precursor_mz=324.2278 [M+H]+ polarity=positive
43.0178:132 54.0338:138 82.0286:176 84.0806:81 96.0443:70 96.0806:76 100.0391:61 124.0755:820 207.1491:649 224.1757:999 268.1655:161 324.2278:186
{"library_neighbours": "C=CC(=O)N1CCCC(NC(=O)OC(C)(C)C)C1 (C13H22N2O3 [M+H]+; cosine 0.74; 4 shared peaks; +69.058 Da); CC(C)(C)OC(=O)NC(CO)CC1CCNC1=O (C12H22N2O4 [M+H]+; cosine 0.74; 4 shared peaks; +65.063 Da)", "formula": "C17H29N3O3", "smiles": "CC(C)c1ocnc1CN1CCC(NC(=O)OC(C)(C)C)CC1", "instrument": "Orbitrap ID-X, MSn scans merged into one pseudo-MS2", "collision_energy": "NCE 20/30/40/60 merged"}
